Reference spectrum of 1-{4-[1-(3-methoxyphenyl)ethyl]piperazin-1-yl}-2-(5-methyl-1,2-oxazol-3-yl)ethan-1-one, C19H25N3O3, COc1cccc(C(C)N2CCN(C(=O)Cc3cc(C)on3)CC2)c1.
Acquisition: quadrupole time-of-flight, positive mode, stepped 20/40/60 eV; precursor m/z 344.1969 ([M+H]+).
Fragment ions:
77.039 <12>
79.055 <15>
87.092 <37>
91.055 <4>
96.045 <7>
103.055 <16>
105.071 <36>
120.058 <9>
124.040 <18>
135.081 <94>
167.082 <4>
210.124 <100>
344.197 <15>
